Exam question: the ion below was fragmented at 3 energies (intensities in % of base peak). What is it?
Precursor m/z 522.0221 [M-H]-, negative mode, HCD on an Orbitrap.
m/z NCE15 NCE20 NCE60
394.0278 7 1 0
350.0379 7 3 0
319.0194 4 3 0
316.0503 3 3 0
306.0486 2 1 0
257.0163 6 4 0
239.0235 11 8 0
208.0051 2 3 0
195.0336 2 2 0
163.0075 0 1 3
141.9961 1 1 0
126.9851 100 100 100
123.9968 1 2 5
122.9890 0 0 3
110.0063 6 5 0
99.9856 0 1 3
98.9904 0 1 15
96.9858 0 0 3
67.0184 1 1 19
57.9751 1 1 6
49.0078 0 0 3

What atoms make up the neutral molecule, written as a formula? C19H17N5O7S3
Chemical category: Lactams / Beta lactams
Chemical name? Ceftiofur
Resolved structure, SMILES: CON=C(C(=O)NC1C(=O)N2C(C(=O)O)=C(CSC(=O)c3ccco3)CSC12)c1csc(N)n1
